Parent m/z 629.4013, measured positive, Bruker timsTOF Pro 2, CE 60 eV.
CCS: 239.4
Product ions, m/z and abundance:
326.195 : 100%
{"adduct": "[2M+Na]+", "formula": "C16H25N5O", "fragments": "326.195 C16H25N5NaO+"}
